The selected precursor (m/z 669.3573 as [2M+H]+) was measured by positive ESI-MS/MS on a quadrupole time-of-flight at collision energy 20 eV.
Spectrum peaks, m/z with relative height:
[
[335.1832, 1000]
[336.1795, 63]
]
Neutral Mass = 334.1753
Formula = C15H22N6O3
Fragments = 335.1832 C15H23N6O3+
